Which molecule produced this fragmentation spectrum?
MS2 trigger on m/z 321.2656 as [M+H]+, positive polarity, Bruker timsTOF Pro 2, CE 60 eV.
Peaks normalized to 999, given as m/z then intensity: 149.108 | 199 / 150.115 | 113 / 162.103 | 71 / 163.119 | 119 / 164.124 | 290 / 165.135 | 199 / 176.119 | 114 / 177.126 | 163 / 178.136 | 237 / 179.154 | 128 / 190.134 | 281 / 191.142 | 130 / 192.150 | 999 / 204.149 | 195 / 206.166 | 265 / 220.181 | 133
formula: C18H32N4O
smiles: CC(O)CN1CCN(c2cc(C(C)C)nc(C(C)C)n2)CC1C
name: 1-{4-[2,6-bis(propan-2-yl)pyrimidin-4-yl]-2-methylpiperazin-1-yl}propan-2-ol
